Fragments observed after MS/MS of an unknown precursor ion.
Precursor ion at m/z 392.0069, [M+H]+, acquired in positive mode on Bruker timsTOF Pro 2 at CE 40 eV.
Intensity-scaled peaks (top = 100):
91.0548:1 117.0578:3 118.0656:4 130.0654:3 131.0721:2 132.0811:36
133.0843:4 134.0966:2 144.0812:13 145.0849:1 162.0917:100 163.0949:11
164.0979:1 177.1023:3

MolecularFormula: C16H14BrN3O2S. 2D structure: OCC1CN(Cc2nc(-c3cc(Br)cs3)no2)c2ccccc21. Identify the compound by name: (1-{[3-(4-bromothiophen-2-yl)-1,2,4-oxadiazol-5-yl]methyl}-2,3-dihydro-1H-indol-3-yl)methanol.
